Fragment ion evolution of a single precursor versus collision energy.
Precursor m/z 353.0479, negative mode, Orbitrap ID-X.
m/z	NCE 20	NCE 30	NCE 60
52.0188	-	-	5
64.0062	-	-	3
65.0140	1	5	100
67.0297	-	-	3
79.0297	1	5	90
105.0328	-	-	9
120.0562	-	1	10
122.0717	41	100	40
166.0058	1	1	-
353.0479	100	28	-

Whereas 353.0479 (C14H14ClN4O3S-) is the most intense fragment under gentle conditions, 65.0140 (C3HN2-) prevails under harsh ones.
ADDUCT: [M-H]-
FRAGMENTS: 122.0717 C6H8N3-; 120.0562 C6H6N3-; 79.0297 C4H3N2-; 65.0140 C3HN2-
FORMULA: C14H15ClN4O3S
SMILES: Cc1ccc(Cl)cc1NC(=O)c1cc2n(n1)CCN(C)S2(=O)=O
